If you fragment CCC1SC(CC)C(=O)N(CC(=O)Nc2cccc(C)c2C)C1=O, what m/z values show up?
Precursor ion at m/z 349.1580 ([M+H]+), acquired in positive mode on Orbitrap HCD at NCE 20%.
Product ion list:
strong (>30%): 172.0792 [C8H14NOS+] 200.0741 [C9H14NO2S+] 228.0689 [C10H14NO3S+]
medium (5-30%): 122.0964 [C8H12N+] 144.0842 [C7H14NS+]
weak (<5%): 218.0848
